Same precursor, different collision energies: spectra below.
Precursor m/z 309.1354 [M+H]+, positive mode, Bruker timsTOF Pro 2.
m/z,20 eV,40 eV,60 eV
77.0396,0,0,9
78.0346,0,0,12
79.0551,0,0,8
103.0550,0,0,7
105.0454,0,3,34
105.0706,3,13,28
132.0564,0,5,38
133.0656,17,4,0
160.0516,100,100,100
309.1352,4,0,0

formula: C17H16N4O2
smiles: Cc1ccn2ncc(C(=O)NCc3ccc4c(c3)COC4)c2n1
